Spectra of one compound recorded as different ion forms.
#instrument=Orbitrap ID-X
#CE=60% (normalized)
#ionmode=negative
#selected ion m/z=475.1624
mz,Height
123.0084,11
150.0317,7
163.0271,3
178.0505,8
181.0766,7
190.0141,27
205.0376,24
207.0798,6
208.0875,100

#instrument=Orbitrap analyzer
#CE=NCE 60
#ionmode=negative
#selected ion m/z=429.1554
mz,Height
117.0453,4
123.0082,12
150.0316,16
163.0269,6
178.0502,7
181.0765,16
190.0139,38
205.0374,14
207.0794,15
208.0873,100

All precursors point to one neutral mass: 430.1642 from 475.1624 as [M+HCOO]-; 430.1627 from 429.1554 as [M-H]-.
Composition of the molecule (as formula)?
C24H22N4O4
Determine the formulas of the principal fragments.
from the [M-H]- precursor, 208.0873 C13H10N3-; 178.0502 C9H8NO3-; 117.0453 C7H5N2-
SMILES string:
COc1ccc(C(=O)NCC(=O)Nc2ccc(-n3cnc4ccccc43)cc2)cc1OC
